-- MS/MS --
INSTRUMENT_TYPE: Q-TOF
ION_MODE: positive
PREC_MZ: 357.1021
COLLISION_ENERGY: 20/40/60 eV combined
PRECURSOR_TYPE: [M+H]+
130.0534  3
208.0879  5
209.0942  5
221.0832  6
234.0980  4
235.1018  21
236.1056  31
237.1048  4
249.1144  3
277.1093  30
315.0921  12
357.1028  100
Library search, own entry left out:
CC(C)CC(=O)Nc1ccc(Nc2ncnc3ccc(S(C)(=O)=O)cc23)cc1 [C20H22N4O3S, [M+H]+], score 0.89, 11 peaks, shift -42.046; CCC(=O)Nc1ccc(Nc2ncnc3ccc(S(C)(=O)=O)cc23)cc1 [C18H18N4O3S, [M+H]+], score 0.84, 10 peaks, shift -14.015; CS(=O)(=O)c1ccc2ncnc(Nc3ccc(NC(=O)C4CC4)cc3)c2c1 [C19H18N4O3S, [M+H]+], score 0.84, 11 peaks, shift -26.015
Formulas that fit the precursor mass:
C11H15F3N4O6 (+1.3 ppm), C17H16N4O3S (+1.4 ppm), C9H20F4N4O2S2 (-4.4 ppm); 114 CHNOPSFCl formulas within 10 ppm
Give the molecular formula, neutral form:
C17H16N4O3S
Major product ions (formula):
315.0921 C15H15N4O2S+; 277.1093 C16H13N4O+; 130.0534 C8H6N2+
In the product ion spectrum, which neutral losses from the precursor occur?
C2H2O (ketene) to 315.0921
Please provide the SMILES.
CC(=O)Nc1ccc(Nc2ncnc3ccc(S(C)(=O)=O)cc23)cc1
